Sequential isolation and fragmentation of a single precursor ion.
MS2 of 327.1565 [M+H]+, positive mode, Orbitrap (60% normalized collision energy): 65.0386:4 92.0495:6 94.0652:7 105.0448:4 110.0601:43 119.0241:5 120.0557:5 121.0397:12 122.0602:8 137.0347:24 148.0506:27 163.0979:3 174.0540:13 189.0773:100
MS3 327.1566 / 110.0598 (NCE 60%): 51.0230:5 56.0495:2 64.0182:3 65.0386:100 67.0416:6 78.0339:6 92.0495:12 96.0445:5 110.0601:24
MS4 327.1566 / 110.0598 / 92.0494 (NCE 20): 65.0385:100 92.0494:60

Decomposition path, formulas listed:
C16H19N6O2+, minus C10H11N5O gives C6H8NO+, minus H2O gives C6H6N+
Identify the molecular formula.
C16H18N6O2
Can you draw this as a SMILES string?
COc1ncccc1CNC(=O)Nc1cnc2c(c1)c(C)nn2C
